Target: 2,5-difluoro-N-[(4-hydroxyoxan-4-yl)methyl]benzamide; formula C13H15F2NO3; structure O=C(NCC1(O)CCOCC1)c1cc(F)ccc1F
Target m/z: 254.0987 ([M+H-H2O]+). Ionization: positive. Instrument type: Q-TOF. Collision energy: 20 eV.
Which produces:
69.070 24 C5H9+
79.054 39 C6H7+
97.065 999 C6H9O+
141.015 516 C7H3F2O+
158.041 162 C7H6F2NO+
224.088 526 C12H12F2NO+
236.088 117 C13H12F2NO+
254.099 392 C13H14F2NO2+
